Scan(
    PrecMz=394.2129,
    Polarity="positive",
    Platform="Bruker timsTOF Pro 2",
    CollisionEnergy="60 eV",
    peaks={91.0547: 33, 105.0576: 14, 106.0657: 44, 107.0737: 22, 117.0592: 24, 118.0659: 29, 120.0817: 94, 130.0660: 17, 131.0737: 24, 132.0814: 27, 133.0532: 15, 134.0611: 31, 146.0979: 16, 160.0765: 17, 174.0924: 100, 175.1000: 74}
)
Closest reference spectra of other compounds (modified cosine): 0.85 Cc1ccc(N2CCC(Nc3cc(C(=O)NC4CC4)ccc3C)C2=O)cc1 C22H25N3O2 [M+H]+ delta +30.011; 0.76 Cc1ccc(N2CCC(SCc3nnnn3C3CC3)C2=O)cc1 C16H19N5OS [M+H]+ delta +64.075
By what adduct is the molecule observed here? [M+H]+
Formulas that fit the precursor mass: C23H27N3O3 (+1.0 ppm), C13H25F2N9O3 (+2.0 ppm), C20H34ClF2NS (-3.1 ppm), C16H32N3O6P (+7.0 ppm); 61 CHNOPSFCl formulas within 10 ppm
Molecular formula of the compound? C23H27N3O3
Main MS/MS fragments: 175.1000 C11H13NO+; 174.0924 C11H12NO+; 120.0817 C8H10N+; 106.0657 C7H8N+; 91.0547 C7H7+
Detected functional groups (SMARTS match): amide; lactam; aniline nitrogen; benzene ring; morpholine
Structure, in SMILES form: Cc1ccc(N2CCC(Nc3cccc(C(=O)N4CCOCC4)c3C)C2=O)cc1
